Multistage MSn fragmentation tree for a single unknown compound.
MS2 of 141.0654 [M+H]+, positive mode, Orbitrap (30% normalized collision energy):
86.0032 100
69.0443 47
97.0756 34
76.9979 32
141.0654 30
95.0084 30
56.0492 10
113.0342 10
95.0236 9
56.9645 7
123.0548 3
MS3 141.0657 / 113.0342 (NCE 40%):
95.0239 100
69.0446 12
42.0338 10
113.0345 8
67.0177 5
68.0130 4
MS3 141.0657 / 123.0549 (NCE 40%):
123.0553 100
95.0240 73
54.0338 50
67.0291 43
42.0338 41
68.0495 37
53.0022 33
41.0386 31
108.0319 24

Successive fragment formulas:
C6H9N2O2+, minus C2H4 gives C4H5N2O2+
C6H9N2O2+, minus H2O gives C6H7N2O+
1. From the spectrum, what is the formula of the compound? C6H8N2O2
2. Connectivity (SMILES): CCc1[nH]ncc1C(=O)O
